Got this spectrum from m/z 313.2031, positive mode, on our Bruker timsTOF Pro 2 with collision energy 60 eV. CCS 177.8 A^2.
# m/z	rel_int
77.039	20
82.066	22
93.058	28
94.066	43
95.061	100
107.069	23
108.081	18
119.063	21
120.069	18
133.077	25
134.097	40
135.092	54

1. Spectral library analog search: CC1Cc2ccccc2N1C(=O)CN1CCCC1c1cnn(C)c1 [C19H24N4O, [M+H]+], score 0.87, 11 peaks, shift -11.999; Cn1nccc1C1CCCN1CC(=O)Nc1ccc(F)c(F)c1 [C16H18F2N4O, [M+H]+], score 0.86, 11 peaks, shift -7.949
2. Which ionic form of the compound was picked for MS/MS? [M+H]+
3. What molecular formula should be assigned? C18H24N4O
4. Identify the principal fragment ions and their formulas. 135.092 C8H11N2+, 95.061 C5H7N2+, 94.066 C6H8N+
5. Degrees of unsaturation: 9
6. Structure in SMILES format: Cc1cc(C)cc(NC(=O)CN2CCCC2c2ccnn2C)c1
